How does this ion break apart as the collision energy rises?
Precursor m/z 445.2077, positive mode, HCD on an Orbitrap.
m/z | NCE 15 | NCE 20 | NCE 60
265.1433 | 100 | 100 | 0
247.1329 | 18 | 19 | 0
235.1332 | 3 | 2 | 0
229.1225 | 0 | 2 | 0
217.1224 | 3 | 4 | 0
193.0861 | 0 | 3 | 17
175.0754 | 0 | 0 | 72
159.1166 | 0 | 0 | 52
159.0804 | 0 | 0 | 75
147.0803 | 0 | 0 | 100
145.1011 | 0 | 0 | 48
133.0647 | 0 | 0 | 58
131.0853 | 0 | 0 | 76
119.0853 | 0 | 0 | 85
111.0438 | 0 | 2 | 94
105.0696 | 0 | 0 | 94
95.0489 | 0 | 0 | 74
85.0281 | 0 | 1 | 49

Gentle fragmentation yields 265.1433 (C15H21O4+) as the main ion, while stronger fragmentation makes 147.0803 (C10H11O+) the main ion.
Q: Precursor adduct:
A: [M+H]+
Q: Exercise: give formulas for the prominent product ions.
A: 265.1433 C15H21O4+, 247.1329 C15H19O3+, 193.0861 C11H13O3+, 175.0754 C11H11O2+, 159.1166 C12H15+, 159.0804 C11H11O+, 147.0803 C10H11O+, 145.1011 C11H13+
Q: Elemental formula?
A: C21H32O10
Q: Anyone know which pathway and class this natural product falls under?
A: Terpenoids > Apocarotenoids
Q: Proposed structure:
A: OC1(C=CC(C)=CC(=O)O)C2(C)COC1(C)CC(OC1OC(CO)C(O)C(O)C1O)C2
